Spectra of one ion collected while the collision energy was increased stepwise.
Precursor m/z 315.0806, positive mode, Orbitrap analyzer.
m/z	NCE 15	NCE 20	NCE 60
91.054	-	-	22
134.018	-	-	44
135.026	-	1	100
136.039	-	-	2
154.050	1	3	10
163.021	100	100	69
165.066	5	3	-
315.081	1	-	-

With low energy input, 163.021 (C9H7OS+) is the prominent product ion; with high energy input, 135.026 (C8H7S+) is.
Question: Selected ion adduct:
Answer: [M+H]+
Question: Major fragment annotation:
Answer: 163.021 C9H7OS+, 135.026 C8H7S+, 134.018 C8H6S+
Question: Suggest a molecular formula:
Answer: C16H14N2O3S
Question: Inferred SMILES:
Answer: Cn1cccc(C(=O)NCc2cc(-c3ccoc3)cs2)c1=O
